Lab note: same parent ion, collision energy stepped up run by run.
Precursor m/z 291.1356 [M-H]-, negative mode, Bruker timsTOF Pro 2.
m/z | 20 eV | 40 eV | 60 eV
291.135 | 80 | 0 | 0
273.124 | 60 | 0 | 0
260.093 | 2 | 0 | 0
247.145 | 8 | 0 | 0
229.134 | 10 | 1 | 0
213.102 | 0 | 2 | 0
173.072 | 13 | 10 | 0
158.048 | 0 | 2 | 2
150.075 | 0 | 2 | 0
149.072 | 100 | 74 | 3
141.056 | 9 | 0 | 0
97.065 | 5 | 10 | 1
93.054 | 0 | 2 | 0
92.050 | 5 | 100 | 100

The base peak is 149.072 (C8H9N2O-) when the collision energy is low and 92.050 (C6H6N-) when it is high.
formula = C15H20N2O4
smiles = CNC(=O)c1ccccc1NC(=O)CC(C)(C)CC(=O)O
